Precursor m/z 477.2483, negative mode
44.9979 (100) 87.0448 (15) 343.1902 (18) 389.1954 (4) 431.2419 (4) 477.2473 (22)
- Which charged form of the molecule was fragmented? [M+HCOO]-
- Molecular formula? C25H36O6
- Product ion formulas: 343.1902 C21H27O4-; 87.0448 C4H7O2-; 44.9979 CHO2-
- Which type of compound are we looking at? Hydroxysteroids
- Functional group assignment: ester, ketone, alcohol, steroid-type tetracycle
- Name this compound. hydrocortisone butyrate
- Deduced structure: C1CC2=CC(=O)CCC2(C)C2C(O)CC3(C)C(CCC3(OC(=O)CCC)C(=O)CO)C12
- Which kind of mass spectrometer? Orbitrap ID-X
- CE: NCE 15
